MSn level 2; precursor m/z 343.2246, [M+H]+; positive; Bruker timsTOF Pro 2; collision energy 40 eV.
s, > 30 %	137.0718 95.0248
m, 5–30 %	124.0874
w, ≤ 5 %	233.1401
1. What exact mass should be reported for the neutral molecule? 342.2168
2. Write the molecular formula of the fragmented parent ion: C18H27N6O+
3. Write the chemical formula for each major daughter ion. 137.0718 C7H9N2O+; 124.0874 C6H10N3+; 95.0248 C4H3N2O+
4. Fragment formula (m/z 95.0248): C4H3N2O+
5. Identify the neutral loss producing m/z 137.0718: C11H18N4
6. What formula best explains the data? C18H26N6O
7. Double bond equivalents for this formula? 9
8. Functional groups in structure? amide, aniline nitrogen, piperidine, pyrazole
9. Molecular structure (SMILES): Cc1ccc(N(C)C2CCN(C(=O)c3cnn(C(C)C)c3)CC2)nn1
